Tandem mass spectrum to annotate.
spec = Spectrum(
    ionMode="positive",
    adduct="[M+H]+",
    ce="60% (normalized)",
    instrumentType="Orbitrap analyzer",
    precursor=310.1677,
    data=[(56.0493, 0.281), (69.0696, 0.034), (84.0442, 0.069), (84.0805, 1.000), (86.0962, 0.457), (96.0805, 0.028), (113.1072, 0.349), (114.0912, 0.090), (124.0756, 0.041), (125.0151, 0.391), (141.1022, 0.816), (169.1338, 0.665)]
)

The [M+H]+ assignment implies a neutral mass of 310.1677 - 1.0073 = 309.1604 Da.
Formula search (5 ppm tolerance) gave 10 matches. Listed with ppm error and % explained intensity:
C15H24N3O2P -0.6 ppm, 100%
C14H20FN5O2 +1.0 ppm, 91%
C16H24ClN3O -1.2 ppm, 100%
C11H21F2N5O3 -2.7 ppm, 91%
C17H19N5O +4.7 ppm, 91%
Tie-break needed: C16H24ClN3O = C15H24N3O2P on fragment coverage. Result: C16H24ClN3O (-1.2 ppm, RDBE 6).
Sub-formulas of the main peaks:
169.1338 C9H17N2O+, loss of C7H8ClN
141.1022 C7H13N2O+, loss of C9H12ClN
125.0151 C7H6Cl+, loss of C9H19N3O; chlorobenzyl
86.0962 C5H12N+, loss of C11H13ClN2O
84.0805 C5H10N+, loss of C11H15ClN2O; tetrahydropyridinium (piperidine type)
Annotation: NC(CCNCc1ccc(Cl)cc1)C(=O)N1CCCCC1, C16H24ClN3O
